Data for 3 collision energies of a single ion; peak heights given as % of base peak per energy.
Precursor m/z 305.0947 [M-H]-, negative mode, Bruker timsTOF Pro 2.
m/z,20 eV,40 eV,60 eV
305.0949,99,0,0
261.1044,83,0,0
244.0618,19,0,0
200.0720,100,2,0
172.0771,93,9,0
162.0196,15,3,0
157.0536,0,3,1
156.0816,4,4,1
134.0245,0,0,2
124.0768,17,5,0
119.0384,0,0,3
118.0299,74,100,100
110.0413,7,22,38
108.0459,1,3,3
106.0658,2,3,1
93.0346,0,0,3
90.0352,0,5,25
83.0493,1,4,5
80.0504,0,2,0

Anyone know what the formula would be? C15H15FN2O4. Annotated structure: Cc1noc(C)c1C(C)C(=O)Nc1cc(C(=O)O)ccc1F. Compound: 3-[2-(3,5-dimethyl-1,2-oxazol-4-yl)propanamido]-4-fluorobenzoic acid.
